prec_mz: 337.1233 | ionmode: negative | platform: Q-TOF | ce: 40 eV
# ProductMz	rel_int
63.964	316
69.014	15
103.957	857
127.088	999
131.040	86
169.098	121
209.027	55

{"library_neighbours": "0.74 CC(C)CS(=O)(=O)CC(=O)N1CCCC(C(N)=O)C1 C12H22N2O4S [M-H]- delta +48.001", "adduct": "[M-H]-", "formula": "C16H22N2O4S", "smiles": "C1CN(C(=O)CS(=O)(=O)Cc2ccccc2C)CCC1C(N)=O"}
